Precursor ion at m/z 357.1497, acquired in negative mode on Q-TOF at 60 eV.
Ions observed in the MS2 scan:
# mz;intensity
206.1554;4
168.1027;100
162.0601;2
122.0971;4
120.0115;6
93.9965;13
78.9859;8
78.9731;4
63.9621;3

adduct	[M-H]-
precursor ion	C16H25N2O5S-
fragments	168.1027 C9H14NO2-, 122.0971 C8H12N-, 120.0115 C3H6NO2S-, 93.9965 CH4NO2S-, 78.9859 CH3O2S-
formula	C16H26N2O5S
smiles	CS(=O)(=O)N1CCCC(C(=O)N2C(C(=O)O)CC3CCCCC32)C1
